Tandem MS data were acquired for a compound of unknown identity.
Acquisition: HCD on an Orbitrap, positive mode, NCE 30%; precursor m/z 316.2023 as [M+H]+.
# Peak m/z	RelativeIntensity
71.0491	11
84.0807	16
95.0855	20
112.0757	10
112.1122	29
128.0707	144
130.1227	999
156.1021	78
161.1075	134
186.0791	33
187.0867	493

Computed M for [M+H]+: 316.2023 - 1.0073 = 315.1950
At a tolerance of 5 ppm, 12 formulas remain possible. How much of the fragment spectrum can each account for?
C9H27FN7O2P +0.7 ppm, 85%
C18H25N3O2 +1.1 ppm, 100%
C8H23F2N9O2 +2.4 ppm, 85%
Preferred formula C18H25N3O2 -- +1.1 ppm, RDBE 8, strongest fragment support.
Given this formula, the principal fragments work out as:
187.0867 C11H11N2O+, loss of C7H15NO
186.0791 C11H10N2O+, loss of C7H16NO
161.1075 C10H13N2+, loss of C8H13NO2
156.1021 C8H14NO2+, loss of C10H12N2
130.1227 C7H16NO+, loss of C11H10N2O
128.0707 C6H10NO2+, loss of C12H16N2
Matched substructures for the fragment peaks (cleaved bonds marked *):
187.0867 *C(=O)Nc1cn(CC)c2ccccc12
186.0791 *C(=O)Nc1cn(CC)c2ccccc12
161.1075 *Nc1cn(CC)c2ccccc12
156.1021 *C(=O)N1CCCCC1CCO
Hence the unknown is CCn1cc(NC(=O)N2CCCCC2CCO)c2ccccc21, corresponding to C18H25N3O2.
